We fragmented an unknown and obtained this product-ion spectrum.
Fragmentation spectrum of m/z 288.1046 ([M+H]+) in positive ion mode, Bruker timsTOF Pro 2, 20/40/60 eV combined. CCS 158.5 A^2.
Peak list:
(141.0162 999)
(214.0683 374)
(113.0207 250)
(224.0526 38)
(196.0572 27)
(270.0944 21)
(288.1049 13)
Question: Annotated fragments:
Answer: 224.0526 C11H8F2NO2+; 214.0683 C10H10F2NO2+; 141.0162 C7H3F2O+; 113.0207 C6H3F2+
Question: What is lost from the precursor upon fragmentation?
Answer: C3H6O2 (C3H6O2 (methyl acetate or propionic acid)) to 214.0683
Question: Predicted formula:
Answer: C13H15F2NO4
Question: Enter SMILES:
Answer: CCOC(=O)C(C)(O)CNC(=O)c1ccc(F)cc1F
Question: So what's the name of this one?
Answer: ethyl 3-[(2,4-difluorophenyl)formamido]-2-hydroxy-2-methylpropanoate
